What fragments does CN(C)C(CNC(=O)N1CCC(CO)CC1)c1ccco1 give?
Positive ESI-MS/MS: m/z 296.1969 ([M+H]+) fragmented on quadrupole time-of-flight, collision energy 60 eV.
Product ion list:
major: 79.0546 [C6H7+]	81.0702 [C6H9+]. moderate: 77.0389 [C6H5+]	80.0500 [C5H6N+]	69.0706 [C5H9+]	82.0291 [C4H4NO+]	82.0659 [C5H8N+]	96.0815 [C6H10N+].
